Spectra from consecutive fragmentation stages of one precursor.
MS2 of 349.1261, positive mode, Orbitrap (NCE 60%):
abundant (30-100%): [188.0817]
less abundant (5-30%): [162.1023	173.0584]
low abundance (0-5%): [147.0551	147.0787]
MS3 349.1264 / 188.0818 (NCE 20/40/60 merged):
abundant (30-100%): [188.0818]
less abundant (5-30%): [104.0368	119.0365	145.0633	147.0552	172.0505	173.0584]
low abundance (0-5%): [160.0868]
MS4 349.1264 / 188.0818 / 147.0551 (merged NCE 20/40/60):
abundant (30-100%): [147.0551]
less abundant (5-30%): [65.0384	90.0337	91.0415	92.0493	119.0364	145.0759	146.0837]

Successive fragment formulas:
C17H16F3N4O+, minus C7H6F3N gives C10H10N3O+, minus C2H3N gives C8H7N2O+
ADDUCT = [M+H]+
FORMULA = C17H15F3N4O
SMILES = Cc1nc2cc(NC(=O)Nc3cccc(C(F)(F)F)c3)ccc2n1C
